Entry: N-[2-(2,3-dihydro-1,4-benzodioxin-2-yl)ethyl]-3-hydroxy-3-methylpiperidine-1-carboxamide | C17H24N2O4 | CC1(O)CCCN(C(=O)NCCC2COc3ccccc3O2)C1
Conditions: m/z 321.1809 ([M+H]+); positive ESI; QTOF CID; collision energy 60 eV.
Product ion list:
70.066,10
79.054,12
80.050,10
81.057,9
81.070,11
82.065,8
83.073,6
96.044,24
96.081,11
98.097,100
121.029,9
135.045,5
CCS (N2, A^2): 173.2
